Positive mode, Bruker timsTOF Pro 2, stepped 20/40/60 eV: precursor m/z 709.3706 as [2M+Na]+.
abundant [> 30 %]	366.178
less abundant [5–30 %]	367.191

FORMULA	C19H25N3O3
PRECURSOR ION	C38H50N6NaO6+
FRAGMENTS	366.178 C19H25N3NaO3+
